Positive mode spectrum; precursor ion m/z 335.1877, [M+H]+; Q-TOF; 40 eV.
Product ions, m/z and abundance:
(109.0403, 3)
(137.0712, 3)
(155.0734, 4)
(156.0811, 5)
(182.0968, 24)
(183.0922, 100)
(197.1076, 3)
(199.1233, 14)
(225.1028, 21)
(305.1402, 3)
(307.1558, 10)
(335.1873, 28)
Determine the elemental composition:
C20H22N4O
Structure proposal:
CCn1nc(C)cc1C(=O)NC(C)c1ccc(-c2ccncc2)cc1
